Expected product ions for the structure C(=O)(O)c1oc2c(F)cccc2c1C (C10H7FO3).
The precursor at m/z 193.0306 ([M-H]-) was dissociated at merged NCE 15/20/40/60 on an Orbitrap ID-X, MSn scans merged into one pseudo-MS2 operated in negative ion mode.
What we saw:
51.024 22
75.024 12
99.024 5 = C8H3-
101.039 99 = C8H5-
119.030 6 = C8H4F-
121.046 100 = C8H6F-
149.041 90 = C9H6FO-
193.030 7 = C10H6FO3-
